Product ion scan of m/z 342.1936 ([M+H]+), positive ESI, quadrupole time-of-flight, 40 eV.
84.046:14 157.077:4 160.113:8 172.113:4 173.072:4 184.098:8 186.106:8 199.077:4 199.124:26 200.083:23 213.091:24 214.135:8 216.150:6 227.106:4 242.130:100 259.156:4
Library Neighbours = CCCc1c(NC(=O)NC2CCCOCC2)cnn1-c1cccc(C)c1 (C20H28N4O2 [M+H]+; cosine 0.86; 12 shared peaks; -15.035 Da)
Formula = C18H23N5O2
Fragments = 259.156 C14H19N4O+, 242.130 C14H16N3O+, 216.150 C13H18N3+, 214.135 C13H16N3+, 200.083 C11H10N3O+, 199.124 C13H15N2+, 186.106 C11H12N3+, 84.046 C4H6NO+
Groups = lactam, urea, benzene ring, pyrazole
Smiles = CCCc1c(NC(=O)NC2CNC(=O)C2)cnn1-c1ccc(C)cc1
